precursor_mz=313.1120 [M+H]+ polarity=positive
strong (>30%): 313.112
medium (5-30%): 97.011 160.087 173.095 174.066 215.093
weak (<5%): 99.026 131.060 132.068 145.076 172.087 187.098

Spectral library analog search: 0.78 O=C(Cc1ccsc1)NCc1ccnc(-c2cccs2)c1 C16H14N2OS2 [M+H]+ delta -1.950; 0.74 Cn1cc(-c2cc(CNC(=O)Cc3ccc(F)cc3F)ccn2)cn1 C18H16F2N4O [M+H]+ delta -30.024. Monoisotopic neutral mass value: 312.1045. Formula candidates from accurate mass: C8H18ClFN8S (-0.1 ppm), C10H15F3N4O4 (+0.6 ppm), C16H16N4OS (+0.8 ppm), C11H20O10 (-3.0 ppm), C13H14F2N4O3 (+4.3 ppm); 24 CHNOPSFCl formulas within 5 ppm. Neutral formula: C16H16N4OS. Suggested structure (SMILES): Cn1cc(-c2cc(CNC(=O)Cc3cccs3)ccn2)cn1. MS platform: Orbitrap ID-X, MSn scans merged into one pseudo-MS2. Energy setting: NCE 20/40/60 merged.
